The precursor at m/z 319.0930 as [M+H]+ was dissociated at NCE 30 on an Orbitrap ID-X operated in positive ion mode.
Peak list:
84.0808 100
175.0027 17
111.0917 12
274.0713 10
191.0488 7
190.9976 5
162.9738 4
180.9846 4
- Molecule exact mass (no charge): 318.0850
- Assign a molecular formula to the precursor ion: C13H17F2N2O3S+
- Top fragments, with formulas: 274.0713 C12H14F2NO2S+, 191.0488 C6H11N2O3S+, 190.9976 C7H5F2O2S+, 175.0027 C7H5F2OS+, 111.0917 C6H11N2+, 84.0808 C5H10N+
- Ion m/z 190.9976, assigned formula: C7H5F2O2S+
- What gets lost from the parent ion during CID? CH3NO (formamide (or NH3 + CO)) to 274.0713
- Based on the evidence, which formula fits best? C13H16F2N2O3S
- Degree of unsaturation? 6
- Anyone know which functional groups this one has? lactam; sulfonamide; benzene ring; aryl fluoride
- Annotated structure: Cc1cc(F)c(S(=O)(=O)NC2CCCCNC2=O)cc1F
